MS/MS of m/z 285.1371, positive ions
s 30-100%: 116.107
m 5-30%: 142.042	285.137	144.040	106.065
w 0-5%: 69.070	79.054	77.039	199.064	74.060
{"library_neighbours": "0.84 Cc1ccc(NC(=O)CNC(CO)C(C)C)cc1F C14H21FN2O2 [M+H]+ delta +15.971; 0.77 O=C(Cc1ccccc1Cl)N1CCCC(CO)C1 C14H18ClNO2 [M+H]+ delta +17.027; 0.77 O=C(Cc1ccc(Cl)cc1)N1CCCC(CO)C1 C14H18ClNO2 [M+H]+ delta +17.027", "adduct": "[M+H]+", "neutral_mass": "284.1292", "candidate_formulas": "C11H24O6S (+1.6 ppm), C14H21ClN2O2 (+2.4 ppm), C10H14F2N8 (-4.0 ppm), C10H25N2O3PS (-8.9 ppm), C11H25ClN2O2S (-9.5 ppm); 26 CHNOPSFCl formulas within 10 ppm", "formula": "C14H21ClN2O2", "diagnostic_ions": "77.039 = phenyl", "smiles": "c1ccc(Cl)c(NC(=O)CNC(CO)C(C)C)c1C", "instrument": "Bruker timsTOF Pro 2", "collision_energy": "stepped 20/40/60 eV", "ccs": "165.9"}
